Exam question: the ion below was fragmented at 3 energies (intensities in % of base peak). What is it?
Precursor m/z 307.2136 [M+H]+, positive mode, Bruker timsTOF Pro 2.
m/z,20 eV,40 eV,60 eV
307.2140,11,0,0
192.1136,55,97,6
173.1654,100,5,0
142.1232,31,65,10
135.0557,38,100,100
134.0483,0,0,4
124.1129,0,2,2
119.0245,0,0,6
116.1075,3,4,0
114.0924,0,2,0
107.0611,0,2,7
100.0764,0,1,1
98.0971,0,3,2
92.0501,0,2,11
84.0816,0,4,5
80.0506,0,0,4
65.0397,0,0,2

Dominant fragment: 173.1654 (C9H21N2O+) at low energy, 135.0557 (C7H7N2O+) at high energy.
FORMULA: C16H26N4O2
SMILES: N(C(=O)N(C)CCN1CC(C)OC(C)C1)c1ccncc1C
